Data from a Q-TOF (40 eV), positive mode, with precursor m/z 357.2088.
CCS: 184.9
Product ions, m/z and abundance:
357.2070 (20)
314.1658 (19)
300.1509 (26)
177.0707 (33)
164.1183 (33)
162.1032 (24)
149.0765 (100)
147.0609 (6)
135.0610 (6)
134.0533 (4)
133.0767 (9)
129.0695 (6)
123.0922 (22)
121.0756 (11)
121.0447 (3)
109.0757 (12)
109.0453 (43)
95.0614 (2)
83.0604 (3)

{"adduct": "[M+H]+", "formula": "C20H25FN4O", "smiles": "CN1CC(NC(=O)C2(Cc3ccccc3F)CC2)C(c2cncn2C)C1"}
